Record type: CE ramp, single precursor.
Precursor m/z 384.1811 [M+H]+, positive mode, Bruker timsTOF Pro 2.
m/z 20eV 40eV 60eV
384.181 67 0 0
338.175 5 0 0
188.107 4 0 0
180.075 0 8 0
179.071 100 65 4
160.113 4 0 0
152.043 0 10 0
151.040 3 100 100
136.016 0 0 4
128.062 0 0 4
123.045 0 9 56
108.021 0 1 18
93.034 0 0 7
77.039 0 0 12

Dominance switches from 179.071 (C10H11O3+) to 151.040 (C8H7O3+) across the collision energy range.
{"fragments": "179.071 C10H11O3+; 151.040 C8H7O3+; 123.045 C7H7O2+; 108.021 C6H4O2+; 77.039 C6H5+", "formula": "C22H25NO5", "smiles": "CCOc1ccc(C(=O)N2CCC(C(=O)O)(c3ccccc3)CC2)cc1OC"}
